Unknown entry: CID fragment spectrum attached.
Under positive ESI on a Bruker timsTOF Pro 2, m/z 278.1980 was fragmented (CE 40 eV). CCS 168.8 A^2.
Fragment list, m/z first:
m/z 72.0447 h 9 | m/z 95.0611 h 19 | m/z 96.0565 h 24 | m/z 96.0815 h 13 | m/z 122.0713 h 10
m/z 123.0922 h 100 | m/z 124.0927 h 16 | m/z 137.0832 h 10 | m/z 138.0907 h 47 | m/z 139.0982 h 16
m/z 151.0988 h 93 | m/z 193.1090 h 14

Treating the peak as [M+H]+ leaves a neutral of 278.1980 - 1.0073 = 277.1907 Da.
Of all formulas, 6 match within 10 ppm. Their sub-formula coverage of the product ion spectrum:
C14H23N5O +1.7 ppm, 96%
C12H28N3O2P -4.3 ppm, 42%
C13H28ClN3O -4.9 ppm, 34%
Fragment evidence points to C14H23N5O; deviation +1.7 ppm, 6 rings plus double bonds.
Annotated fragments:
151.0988 C7H11N4+, loss of C7H13NO
138.0907 C8H12NO+, loss of C6H12N4
123.0922 C7H11N2+, loss of C7H13N3O
96.0565 C4H6N3+, loss of C10H18N2O
95.0611 C5H7N2+, loss of C9H17N3O
Fragment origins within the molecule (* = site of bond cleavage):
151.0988 *CN1CCn2c(C)nnc2C1
138.0907 *CCC(=O)NC1CCCC1
Name: N-cyclopentyl-3-{3-methyl-5H,6H,7H,8H-[1,2,4]triazolo[4,3-a]pyrazin-7-yl}propanamide; Formula: C14H23N5O; SMILES: C1CCCC1NC(=O)CCN1CCn2c(C)nnc2C1
